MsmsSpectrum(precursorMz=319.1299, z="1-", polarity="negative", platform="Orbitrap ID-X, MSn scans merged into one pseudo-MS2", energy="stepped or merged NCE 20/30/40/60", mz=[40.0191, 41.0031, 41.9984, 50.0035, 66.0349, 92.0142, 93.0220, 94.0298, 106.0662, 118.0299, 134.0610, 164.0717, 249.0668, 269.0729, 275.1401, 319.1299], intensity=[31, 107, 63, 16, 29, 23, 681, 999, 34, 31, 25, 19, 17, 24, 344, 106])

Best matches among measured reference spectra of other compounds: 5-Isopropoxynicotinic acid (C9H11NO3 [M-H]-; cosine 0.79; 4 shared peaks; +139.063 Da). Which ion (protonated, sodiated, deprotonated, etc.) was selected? [M-H]-. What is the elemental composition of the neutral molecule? C16H20N2O5. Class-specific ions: 41.9984 = cyanate. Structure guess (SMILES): C(=O)(c1ccnc(OC2CCOC2)c1)N1CCCC(C(=O)O)C1.
